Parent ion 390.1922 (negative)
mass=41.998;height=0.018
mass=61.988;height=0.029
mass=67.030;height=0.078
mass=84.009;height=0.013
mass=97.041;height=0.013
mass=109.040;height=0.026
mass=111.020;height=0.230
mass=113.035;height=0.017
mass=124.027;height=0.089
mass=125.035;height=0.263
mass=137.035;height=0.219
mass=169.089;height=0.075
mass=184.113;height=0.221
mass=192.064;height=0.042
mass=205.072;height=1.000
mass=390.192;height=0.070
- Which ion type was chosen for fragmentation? [M-H]-
- Possible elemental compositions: C19H29ClF3N3 (-1.9 ppm), C22H25N5O2 (-3.4 ppm), C14H27ClFN9O (-4.2 ppm), C10H31ClN9O3P (+4.8 ppm), C16H30ClF4N3O (-4.8 ppm); 33 CHNOPSFCl formulas within 5 ppm
- Composition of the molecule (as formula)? C22H25N5O2
- Compound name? 3,12-Dihydroroquefortine
- Top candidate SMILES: C=CC(C)(C)C12CC3C(=O)NC(Cc4cnc[nH]4)C(=O)N3C1Nc1ccccc12
- MS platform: Orbitrap ID-X
- Energy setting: stepped or merged NCE 20/30/60
